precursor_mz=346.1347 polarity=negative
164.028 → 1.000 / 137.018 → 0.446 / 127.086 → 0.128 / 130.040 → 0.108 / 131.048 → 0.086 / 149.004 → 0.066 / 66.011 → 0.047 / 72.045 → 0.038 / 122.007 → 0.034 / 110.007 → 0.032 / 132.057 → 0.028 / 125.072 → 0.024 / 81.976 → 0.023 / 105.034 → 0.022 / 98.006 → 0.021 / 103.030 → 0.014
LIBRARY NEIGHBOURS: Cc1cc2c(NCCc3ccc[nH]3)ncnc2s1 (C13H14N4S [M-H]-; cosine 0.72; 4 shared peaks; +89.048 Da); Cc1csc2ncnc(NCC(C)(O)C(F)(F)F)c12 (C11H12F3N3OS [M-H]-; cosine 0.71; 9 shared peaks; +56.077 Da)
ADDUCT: [M-H]-
FORMULA: C16H21N5O2S
SMILES: CC(=O)N1CCN(C(=O)CCNc2ncnc3scc(C)c23)CC1
INSTRUMENT: Bruker timsTOF Pro 2
COLLISION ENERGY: 60 eV
CCS: 180.4
